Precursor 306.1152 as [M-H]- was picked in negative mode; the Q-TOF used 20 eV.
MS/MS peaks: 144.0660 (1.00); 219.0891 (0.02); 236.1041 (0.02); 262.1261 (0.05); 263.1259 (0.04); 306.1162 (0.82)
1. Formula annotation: C16H18FNO4
2. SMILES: C1(C(=O)O)CN(C(=O)C2CCc3cc(F)ccc32)CC(C)O1
